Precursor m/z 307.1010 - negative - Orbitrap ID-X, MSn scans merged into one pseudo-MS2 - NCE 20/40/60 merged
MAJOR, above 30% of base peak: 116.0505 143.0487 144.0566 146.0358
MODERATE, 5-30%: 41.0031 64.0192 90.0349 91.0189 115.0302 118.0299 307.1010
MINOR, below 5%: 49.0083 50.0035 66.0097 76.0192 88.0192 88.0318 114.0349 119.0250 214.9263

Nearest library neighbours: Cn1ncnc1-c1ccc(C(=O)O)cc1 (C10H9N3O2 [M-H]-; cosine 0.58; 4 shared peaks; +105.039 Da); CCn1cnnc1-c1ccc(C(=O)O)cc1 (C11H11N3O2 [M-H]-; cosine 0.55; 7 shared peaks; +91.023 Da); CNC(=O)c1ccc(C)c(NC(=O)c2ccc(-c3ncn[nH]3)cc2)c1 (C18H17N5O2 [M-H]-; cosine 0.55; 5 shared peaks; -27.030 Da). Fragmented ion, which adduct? [M-H]-. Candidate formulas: C16H20O4S (+0.2 ppm), C14H14F2N4O2 (-0.7 ppm), C11H21ClN4O2S (+2.9 ppm), C13H18F2O6 (+3.7 ppm), C11H15F3N4O3 (-4.4 ppm); 23 CHNOPSFCl formulas within 5 ppm. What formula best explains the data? C14H14F2N4O2. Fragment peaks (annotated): 144.0566 C8H6N3-, 143.0487 C8H5N3-, 116.0505 C8H6N-, 90.0349 C6H4N-, 41.0031 C2HO-. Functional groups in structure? amide, benzene ring, morpholine. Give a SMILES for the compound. O=C(c1ccc(-c2ncn[nH]2)cc1)N1CCOC(C(F)F)C1.
